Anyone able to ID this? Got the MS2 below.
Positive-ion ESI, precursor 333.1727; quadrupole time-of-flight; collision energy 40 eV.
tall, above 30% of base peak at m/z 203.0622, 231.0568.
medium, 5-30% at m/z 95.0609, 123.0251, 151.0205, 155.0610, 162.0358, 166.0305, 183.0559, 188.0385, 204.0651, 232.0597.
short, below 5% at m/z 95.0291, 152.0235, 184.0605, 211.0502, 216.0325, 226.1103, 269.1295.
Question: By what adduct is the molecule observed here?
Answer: [M+H]+
Question: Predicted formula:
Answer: C17H21FN4O2
Question: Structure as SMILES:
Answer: CC(C)CN(Cc1cnn(C)c1)C(=O)c1cc(C(N)=O)ccc1F
